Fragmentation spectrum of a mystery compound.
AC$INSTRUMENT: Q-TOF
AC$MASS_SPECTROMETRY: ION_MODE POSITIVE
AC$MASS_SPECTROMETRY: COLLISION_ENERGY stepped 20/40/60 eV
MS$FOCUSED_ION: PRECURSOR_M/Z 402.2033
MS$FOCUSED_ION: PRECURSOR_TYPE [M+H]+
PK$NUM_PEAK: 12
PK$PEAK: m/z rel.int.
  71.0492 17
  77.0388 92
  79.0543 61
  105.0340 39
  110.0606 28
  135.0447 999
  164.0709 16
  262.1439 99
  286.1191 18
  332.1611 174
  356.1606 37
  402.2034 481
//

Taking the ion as [M+H]+, the neutral mass is 402.2033 - 1.0073 = 401.1960 Da.
Mass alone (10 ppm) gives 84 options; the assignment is C21H27N3O5, error +2.4 ppm, RDBE 10.
Peak-by-peak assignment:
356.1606 C19H22N3O4+, loss of ethanol (C2H6O)
332.1611 C17H22N3O4+, loss of C4H6O
262.1439 C15H20NO3+, loss of C6H8N2O2
135.0447 C8H7O2+, loss of C13H21N3O3
105.0340 C7H5O+, loss of C14H23N3O4
79.0543 C6H7+, loss of C15H21N3O5
77.0388 C6H5+, loss of C15H23N3O5; phenyl
Here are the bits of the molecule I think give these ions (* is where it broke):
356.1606 *C1(c2nc(C3CCCO3)no2)CCN(Cc2cccc3c2OCO3)CC1
332.1611 *c1noc(C2(OCC)CCN(Cc3cccc4c3OCO4)CC2)n1
262.1439 *C1(OCC)CCN(Cc2cccc3c2OCO3)CC1
135.0447 *Cc1cccc2c1OCO2
Assigned: 1-[(1,3-dioxaindan-4-yl)methyl]-4-ethoxy-4-{3-[(2R)-oxolan-2-yl]-1,2,4-oxadiazol-5-yl}piperidine / C21H27N3O5 / CCOC1(c2nc(C3CCCO3)no2)CCN(Cc2cccc3c2OCO3)CC1
